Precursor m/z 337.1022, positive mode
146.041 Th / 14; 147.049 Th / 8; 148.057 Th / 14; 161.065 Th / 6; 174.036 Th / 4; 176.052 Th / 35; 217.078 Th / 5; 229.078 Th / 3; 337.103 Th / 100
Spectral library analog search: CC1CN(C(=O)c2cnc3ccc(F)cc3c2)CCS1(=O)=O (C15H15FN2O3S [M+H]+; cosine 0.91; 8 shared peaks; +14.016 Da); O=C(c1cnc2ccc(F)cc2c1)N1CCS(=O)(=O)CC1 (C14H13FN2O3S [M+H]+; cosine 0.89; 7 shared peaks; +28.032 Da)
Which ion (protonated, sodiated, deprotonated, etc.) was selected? [M+H]+
Formula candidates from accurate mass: C10H23Cl2FN4OS (-1.3 ppm), C16H17FN2O3S (+1.6 ppm), C21H14F2O2 (-3.8 ppm), C16H20ClF3S (+6.8 ppm); 93 CHNOPSFCl formulas within 10 ppm
MolecularFormula: C16H17FN2O3S
Anyone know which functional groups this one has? amide; sulfone; benzene ring; pyridine; aryl fluoride
Any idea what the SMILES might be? CC1(C)CN(C(=O)c2cnc3ccc(F)cc3c2)CCS1(=O)=O
Which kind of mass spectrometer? Bruker timsTOF Pro 2
Which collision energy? 20/40/60 eV combined
CCS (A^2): 179.1
